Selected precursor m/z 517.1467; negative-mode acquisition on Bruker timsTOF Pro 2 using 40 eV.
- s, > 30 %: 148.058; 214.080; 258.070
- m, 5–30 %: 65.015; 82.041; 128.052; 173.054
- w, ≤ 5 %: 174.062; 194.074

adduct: [2M-H]-
neutral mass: 259.0768
formula: C10H11F2N3O3
precursor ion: C20H21F4N6O6-
smiles: C1C(CC(=O)Nc2cc(C(=O)O)[nH]n2)CC1(F)F
name: 3-[2-(3,3-difluorocyclobutyl)acetamido]-1H-pyrazole-5-carboxylic acid
